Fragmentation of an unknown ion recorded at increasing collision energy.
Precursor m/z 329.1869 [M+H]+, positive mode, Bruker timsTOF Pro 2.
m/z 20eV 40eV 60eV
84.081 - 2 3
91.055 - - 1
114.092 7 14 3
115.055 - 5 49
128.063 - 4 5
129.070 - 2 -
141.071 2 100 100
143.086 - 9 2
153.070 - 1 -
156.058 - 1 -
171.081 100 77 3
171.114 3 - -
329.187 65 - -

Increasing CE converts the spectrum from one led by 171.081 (C12H11O+) to one led by 141.071 (C11H9+).
{"fragments": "171.081 C12H11O+; 141.071 C11H9+; 115.055 C9H7+; 114.092 C6H12NO+", "formula": "C19H24N2O3", "smiles": "CCN1CCOC(C(=O)NCc2c(OC)ccc3ccccc23)C1"}
